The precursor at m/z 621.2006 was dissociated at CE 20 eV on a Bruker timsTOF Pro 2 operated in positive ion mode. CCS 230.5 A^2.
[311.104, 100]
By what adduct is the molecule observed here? [2M+H]+. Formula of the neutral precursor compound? C17H14N2O4. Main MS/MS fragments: 311.104 C17H15N2O4+.
